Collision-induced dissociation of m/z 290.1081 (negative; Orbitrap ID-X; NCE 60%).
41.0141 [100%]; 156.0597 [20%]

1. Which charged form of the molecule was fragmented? [M-H]-
2. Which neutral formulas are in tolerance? C13H17N5OS (0.0 ppm), C13H23ClNO2P (-0.4 ppm), C10H15F2N5O3 (+3.7 ppm), C12H21NO5S (+4.6 ppm); 14 CHNOPSFCl formulas within 5 ppm
3. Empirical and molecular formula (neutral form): C13H17N5OS
4. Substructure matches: urea, pyridine
5. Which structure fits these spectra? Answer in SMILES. CC(C)(C)c1nsc(NC(=O)NCc2cccnc2)n1
6. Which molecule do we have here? 3-(3-tert-butyl-1,2,4-thiadiazol-5-yl)-1-[(pyridin-3-yl)methyl]urea
